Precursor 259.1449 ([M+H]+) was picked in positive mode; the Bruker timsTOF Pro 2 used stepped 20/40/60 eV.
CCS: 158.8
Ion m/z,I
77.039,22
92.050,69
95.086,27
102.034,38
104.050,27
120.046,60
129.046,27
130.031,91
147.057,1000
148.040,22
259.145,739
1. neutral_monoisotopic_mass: 258.1368
2. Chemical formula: C15H18N2O2
3. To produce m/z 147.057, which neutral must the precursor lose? C7H12O
4. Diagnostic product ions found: 77.039 = phenyl
5. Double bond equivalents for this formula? 8
6. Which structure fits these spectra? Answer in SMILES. O=c1c2ccccc2ncn1CC1(O)CCCCC1
